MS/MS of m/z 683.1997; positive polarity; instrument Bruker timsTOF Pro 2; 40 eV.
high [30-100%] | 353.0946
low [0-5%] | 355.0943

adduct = [2M+Na]+
formula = C14H19FN2O4S
rdbe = 6
